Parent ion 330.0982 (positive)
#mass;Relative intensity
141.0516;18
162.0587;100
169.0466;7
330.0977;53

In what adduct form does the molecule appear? [M+H]+
Which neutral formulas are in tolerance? C15H17F2NO3S (+3.7 ppm), C17H16ClN3O2 (-6.6 ppm), C12H15F4NO5 (+7.0 ppm), C8H18ClFN7O2P (-7.0 ppm); 61 CHNOPSFCl formulas within 10 ppm
Provide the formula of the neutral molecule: C15H17F2NO3S
For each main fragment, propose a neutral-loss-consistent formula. 169.0466 C9H7F2O+; 162.0587 C6H12NO2S+; 141.0516 C8H7F2+
Identified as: (3aS,6aS)-5-[3-(2,5-difluorophenyl)propanoyl]-hexahydro-2H-1lambda6-thieno[2,3-c]pyrrole-1,1-dione
Give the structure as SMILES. O=C(CCc1cc(F)ccc1F)N1CC2CCS(=O)(=O)C2C1
Which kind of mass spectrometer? Bruker timsTOF Pro 2
Which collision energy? 20 eV
CCS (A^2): 170.8
